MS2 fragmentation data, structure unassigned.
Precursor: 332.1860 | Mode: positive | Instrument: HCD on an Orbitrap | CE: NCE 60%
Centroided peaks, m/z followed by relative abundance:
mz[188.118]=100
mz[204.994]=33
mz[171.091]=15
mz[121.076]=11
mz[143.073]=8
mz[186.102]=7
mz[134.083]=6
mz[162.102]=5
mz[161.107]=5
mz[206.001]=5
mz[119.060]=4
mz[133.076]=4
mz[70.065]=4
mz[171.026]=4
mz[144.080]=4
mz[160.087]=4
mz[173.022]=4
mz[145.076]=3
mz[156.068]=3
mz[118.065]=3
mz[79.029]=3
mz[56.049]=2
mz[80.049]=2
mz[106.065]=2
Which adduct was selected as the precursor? [M+H]+. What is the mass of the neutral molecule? 331.1797. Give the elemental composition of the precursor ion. C20H22N5+. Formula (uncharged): C20H21N5. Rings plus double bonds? 13. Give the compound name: 4-[4-(6-Cyclopropylpyridazin-3-yl)piperazin-1-yl]quinoline. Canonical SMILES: c1ccc2c(N3CCN(c4ccc(C5CC5)nn4)CC3)ccnc2c1.
